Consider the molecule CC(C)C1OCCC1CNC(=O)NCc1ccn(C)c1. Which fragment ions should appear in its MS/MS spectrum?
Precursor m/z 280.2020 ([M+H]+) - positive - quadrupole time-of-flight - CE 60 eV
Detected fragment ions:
94.066 999 C6H8N+
93.058 112 C6H7N+
78.034 102 C5H4N+
67.055 64 C5H7+
65.039 27 C5H5+
CCS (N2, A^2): 166.2
